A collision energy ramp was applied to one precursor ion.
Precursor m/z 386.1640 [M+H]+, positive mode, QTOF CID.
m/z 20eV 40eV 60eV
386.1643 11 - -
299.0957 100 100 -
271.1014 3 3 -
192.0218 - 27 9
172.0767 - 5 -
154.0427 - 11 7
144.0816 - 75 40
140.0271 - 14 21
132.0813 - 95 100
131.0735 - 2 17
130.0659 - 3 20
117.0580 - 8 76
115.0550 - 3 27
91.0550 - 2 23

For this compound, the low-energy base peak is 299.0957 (C17H16ClN2O+) and the high-energy base peak is 132.0813 (C9H10N+).
FRAGMENTS: 299.0957 C17H16ClN2O+, 192.0218 C10H7ClNO+, 154.0427 C8H9ClN+, 144.0816 C10H10N+, 140.0271 C7H7ClN+, 132.0813 C9H10N+, 131.0735 C9H9N+, 130.0659 C9H8N+
FORMULA: C21H24ClN3O2
SMILES: O=C1C(Nc2ccccc2CN2CCOCC2)CCN1c1ccc(Cl)cc1
